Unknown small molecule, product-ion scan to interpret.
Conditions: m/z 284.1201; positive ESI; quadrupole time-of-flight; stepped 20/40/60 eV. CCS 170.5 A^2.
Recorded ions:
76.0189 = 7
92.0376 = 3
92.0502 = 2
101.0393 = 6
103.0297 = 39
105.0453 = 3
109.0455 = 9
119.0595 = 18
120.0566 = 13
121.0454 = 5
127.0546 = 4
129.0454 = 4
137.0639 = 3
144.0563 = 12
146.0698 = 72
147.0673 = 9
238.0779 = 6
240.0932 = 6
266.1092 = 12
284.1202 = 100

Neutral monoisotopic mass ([M+H]+): 284.1201 - 1.0073 = 283.1128 Da
At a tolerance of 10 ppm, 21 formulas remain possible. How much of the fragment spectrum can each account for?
C13H15F2N3O2 -1.4 ppm, 44%
C16H14FN3O +2.6 ppm, 55%
C9H11F2N9 +8.0 ppm, 48%
C11H17N5O2S +8.9 ppm, 42%
C13H18FN3OS -9.3 ppm, 44%
With C16H14FN3O, the peak at m/z 266.1092 becomes C16H13FN3+; with C9H11F2N9 it stays unassigned.
Taking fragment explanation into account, C16H14FN3O ranks highest (+2.6 ppm; RDBE 11).
So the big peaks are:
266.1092 C16H13FN3+, loss of water (H2O)
240.0932 C14H11FN3+, loss of C2H4O
238.0779 C14H9FN3+, loss of C2H6O
147.0673 C9H9NO+, loss of C7H6FN2
146.0698 C8H8N3+, loss of C8H7FO
119.0595 C7H7N2+, loss of C9H8FNO
109.0455 C7H6F+, loss of C9H9N3O; fluorobenzyl
The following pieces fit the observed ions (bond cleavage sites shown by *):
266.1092 *CCN(CC(*)c1ccc(F)cc1)c1ccc(C#N)cn1
240.0932 *C(CN(*)c1ccc(C#N)cn1)c1ccc(F)cc1
238.0779 *C(CN(*)c1ccc(C#N)cn1)c1ccc(F)cc1
109.0455 *C(*)c1ccc(F)cc1
The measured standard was 6-[2-(4-fluorophenyl)morpholin-4-yl]pyridine-3-carbonitrile (C16H14FN3O), SMILES N#Cc1ccc(N2CCOC(c3ccc(F)cc3)C2)nc1.
